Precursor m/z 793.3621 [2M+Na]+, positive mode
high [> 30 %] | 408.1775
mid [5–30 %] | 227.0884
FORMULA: C18H23N7O3
SMILES: Cc1c(C2C(CNc3c(C#N)c(=O)n(C)c(=O)n3C)CC(=O)N2C)cnn1C
INSTRUMENT: Bruker timsTOF Pro 2
COLLISION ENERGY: stepped 20/40/60 eV
